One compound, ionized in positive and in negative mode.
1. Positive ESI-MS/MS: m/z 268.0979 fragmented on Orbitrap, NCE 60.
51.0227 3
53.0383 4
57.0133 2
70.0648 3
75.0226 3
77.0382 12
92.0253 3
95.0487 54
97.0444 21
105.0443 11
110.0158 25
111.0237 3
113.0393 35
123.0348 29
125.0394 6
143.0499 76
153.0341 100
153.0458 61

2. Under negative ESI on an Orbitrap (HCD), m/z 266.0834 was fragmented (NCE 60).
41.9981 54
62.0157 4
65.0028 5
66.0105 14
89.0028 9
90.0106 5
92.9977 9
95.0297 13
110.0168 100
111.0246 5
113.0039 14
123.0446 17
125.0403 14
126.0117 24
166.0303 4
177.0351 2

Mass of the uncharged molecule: 267.0906 from 268.0979 as [M+H]+, 267.0907 from 266.0834 as [M-H]-.
- Top-ranked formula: C13H14FNO4
- Which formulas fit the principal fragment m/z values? from the [M-H]- precursor, 125.0403 C7H6FO-, 110.0168 C6H3FO-, 95.0297 C6H4F-, 66.0105 C4H2O-, 41.9981 CNO-
- Give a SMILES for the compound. c1cc(C(=O)N2CCC(C(=O)O)C2)cc(OC)c1F
